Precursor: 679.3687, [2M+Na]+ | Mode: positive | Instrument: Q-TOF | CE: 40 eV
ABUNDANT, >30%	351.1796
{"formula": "C18H24N4O2", "rdbe": "9"}
